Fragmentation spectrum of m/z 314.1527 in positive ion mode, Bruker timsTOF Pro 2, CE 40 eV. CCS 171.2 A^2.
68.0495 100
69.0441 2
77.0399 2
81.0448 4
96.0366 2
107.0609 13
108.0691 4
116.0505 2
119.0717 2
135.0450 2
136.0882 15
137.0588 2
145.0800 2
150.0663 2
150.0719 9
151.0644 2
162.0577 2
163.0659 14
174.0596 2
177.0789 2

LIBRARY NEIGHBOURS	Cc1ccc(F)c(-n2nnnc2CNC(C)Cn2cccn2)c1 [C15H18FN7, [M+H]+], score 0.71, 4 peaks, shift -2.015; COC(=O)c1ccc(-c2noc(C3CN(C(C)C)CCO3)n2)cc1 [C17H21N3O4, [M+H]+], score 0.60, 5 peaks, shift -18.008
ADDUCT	[M+H]+
CANDIDATE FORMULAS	C12H25FNO5P (0.0 ppm), C15H16FN7 (+1.0 ppm), C14H21ClFN5 (-4.9 ppm), C10H19N9OS (+6.7 ppm), C9H21ClFN7O2 (+8.0 ppm); 34 CHNOPSFCl formulas within 10 ppm
FORMULA	C15H16FN7
GROUPS	tertiary amine; benzene ring; pyrazole; aryl fluoride
SMILES	c1cc(C)cc(-n2nnnc2CN2CC(n3cccn3)C2)c1F
NAME	1-(2-fluoro-5-methylphenyl)-5-{[3-(1H-pyrazol-1-yl)azetidin-1-yl]methyl}-1H-1,2,3,4-tetrazole
